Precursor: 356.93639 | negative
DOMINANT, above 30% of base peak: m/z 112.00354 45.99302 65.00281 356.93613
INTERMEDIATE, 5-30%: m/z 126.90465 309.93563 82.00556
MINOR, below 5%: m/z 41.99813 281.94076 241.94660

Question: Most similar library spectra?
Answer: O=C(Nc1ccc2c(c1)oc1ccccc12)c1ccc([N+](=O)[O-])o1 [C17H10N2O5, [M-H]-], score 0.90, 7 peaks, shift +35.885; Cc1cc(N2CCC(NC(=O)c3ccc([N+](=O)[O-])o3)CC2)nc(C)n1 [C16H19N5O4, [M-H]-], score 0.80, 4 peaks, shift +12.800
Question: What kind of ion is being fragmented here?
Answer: [M-H]-
Question: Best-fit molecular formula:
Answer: C11H7IN2O4
Question: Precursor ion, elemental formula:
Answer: C11H6IN2O4-
Question: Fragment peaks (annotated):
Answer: 309.93563 C11H5INO2-; 126.90465 I-; 112.00354 C4H2NO3-; 82.00556 C4H2O2-; 65.00281 C4HO-; 45.99302 NO2-
Question: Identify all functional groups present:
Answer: amide; nitro; benzene ring; furan
Question: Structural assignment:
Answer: O=C(Nc1ccc(I)cc1)c1ccc([N+](=O)[O-])o1
Question: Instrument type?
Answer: Orbitrap ID-X
Question: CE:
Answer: NCE 20/30/60 merged
